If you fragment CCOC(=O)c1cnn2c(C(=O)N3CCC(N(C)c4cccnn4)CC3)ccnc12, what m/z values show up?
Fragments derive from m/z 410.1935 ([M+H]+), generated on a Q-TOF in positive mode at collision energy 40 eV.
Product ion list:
x: 82.065; h: 101; id: C5H8N+
x: 110.072; h: 999; id: C5H8N3+
x: 144.020; h: 358; id: C7H2N3O+
x: 146.036; h: 91; id: C7H4N3O+
x: 172.015; h: 140; id: C8H2N3O2+
x: 201.041; h: 850; id: C9H5N4O2+
x: 218.057; h: 115; id: C10H8N3O3+
x: 227.057; h: 112; id: C11H7N4O2+
x: 237.078; h: 98; id: C13H9N4O+
x: 247.083; h: 146; id: C11H11N4O3+
x: 255.088; h: 626; id: C13H11N4O2+
x: 364.152; h: 239; id: C18H18N7O2+
Collision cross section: 198.8
